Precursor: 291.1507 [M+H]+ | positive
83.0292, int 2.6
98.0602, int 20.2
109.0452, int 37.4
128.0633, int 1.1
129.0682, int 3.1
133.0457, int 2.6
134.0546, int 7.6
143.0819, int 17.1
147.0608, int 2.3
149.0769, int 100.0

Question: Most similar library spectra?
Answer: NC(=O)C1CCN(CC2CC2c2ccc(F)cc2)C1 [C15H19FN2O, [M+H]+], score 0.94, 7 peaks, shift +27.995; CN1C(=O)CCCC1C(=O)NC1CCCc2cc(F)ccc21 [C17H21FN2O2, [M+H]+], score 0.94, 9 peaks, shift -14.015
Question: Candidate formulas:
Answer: C8H21ClF2N6O (+0.3 ppm), C17H23O2P (-0.5 ppm), C16H19FN2O2 (+1.3 ppm), C19H18N2O (+5.2 ppm); 19 CHNOPSFCl formulas within 10 ppm
Question: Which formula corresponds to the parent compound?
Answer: C16H19FN2O2
Question: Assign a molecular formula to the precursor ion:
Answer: C16H20FN2O2+
Question: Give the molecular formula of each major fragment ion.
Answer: 149.0769 C10H10F+, 143.0819 C6H11N2O2+, 134.0546 C9H7F+, 109.0452 C7H6F+, 98.0602 C5H8NO+
Question: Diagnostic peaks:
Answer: 109.0452 = fluorobenzyl
Question: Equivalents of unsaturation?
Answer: 8
Question: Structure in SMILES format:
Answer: O=C1CCCC(C(=O)NC2CCCc3cc(F)ccc32)N1
Question: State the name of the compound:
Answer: (2R)-N-[(1R)-6-fluoro-1,2,3,4-tetrahydronaphthalen-1-yl]-6-oxopiperidine-2-carboxamide
Question: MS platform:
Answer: Bruker timsTOF Pro 2
Question: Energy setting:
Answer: 20/40/60 eV combined
Question: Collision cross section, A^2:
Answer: 175.3
